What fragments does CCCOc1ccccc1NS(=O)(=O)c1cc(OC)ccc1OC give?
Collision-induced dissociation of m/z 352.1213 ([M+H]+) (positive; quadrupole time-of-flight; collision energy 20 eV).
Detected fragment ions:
109.053,0.11 [C6H7NO+]
138.070,0.02
150.092,0.16 [C9H12NO+]
151.100,1.00 [C9H13NO+]
166.087,0.04
214.054,0.05 [C9H12NO3S+]
352.121,0.05 [C17H22NO5S+]
CCS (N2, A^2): 180.6
